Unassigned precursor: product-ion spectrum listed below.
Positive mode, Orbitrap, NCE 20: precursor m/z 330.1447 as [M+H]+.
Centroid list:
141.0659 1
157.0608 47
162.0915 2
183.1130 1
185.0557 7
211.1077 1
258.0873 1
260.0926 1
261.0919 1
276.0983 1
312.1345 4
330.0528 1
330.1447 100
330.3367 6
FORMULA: C17H19N3O4
SMILES: CCC1CN(C(=O)c2nc(OC)cc(OC)n2)c2ccccc2O1
